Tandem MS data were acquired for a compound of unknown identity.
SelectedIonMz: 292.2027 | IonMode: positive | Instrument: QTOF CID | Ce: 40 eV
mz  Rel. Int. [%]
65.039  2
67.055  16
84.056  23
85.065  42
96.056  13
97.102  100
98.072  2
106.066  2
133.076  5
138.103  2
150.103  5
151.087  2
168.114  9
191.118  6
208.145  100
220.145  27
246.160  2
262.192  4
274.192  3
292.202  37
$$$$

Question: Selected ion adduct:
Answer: [M+H]+
Question: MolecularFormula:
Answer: C16H25N3O2
Question: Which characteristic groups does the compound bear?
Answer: amide; pyrazole
Question: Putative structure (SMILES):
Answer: CC1CCCC(C(=O)Nc2cnn(CC3CCCO3)c2)C1
Question: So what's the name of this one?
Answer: 3-methyl-N-{1-[(oxolan-2-yl)methyl]-1H-pyrazol-4-yl}cyclohexane-1-carboxamide
